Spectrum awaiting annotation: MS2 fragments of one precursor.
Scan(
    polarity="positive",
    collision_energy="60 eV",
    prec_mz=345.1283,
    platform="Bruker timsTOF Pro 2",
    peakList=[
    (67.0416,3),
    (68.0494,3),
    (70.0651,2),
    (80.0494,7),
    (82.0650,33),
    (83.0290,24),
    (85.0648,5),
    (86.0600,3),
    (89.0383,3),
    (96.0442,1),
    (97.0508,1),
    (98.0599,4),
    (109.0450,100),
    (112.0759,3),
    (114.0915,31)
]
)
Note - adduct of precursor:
[M+H]+
What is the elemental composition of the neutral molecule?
C15H21FN2O4S
Predicted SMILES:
CNC(=O)C1(COC)CCCN1S(=O)(=O)c1ccc(F)cc1C
Which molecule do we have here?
1-(4-fluoro-2-methylbenzenesulfonyl)-2-(methoxymethyl)-N-methylpyrrolidine-2-carboxamide
